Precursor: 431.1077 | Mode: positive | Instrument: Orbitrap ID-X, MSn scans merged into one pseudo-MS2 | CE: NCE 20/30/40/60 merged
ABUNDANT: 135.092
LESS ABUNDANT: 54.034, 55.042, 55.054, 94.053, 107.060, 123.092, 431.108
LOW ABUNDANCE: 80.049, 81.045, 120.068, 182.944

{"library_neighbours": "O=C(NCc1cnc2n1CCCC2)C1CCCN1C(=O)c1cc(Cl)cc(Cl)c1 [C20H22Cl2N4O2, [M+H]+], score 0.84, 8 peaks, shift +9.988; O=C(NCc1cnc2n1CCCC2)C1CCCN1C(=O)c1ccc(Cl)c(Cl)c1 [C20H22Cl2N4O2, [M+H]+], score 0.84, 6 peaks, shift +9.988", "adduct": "[M+H]+", "formula": "C20H23BrN4O2", "rdbe": "11", "groups": "amide; benzene ring; pyrrolidine; imidazole; aryl bromide", "smiles": "C1CCCc2ncc(CNC(=O)C3CCCN3C(=O)c3ccc(Br)cc3)n21", "name": "1-(4-bromobenzoyl)-N-({5H,6H,7H,8H-imidazo[1,2-a]pyridin-3-yl}methyl)pyrrolidine-2-carboxamide"}
